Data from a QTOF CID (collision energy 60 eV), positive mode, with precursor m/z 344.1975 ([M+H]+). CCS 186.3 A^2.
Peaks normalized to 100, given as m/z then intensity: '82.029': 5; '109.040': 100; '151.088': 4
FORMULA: C19H25N3O3
FRAGMENTS: 151.088 C8H11N2O+; 109.040 C5H5N2O+; 82.029 C4H4NO+
SMILES: COc1cccc(C2CC(O)CN2C(=O)c2cnn(C(C)C)c2C)c1
